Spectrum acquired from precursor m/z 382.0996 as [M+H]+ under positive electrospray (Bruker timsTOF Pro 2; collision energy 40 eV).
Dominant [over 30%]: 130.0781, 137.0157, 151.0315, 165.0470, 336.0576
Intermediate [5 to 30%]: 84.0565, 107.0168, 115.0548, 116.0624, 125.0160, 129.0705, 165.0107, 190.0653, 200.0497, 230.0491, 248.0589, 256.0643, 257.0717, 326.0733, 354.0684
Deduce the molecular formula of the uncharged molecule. C17H20ClN3O3S
List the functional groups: amide, benzene ring, pyrazole, aryl chloride
Structure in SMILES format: CS(=O)(=O)CCn1ccc(NC(=O)C2(c3cccc(Cl)c3)CCC2)n1
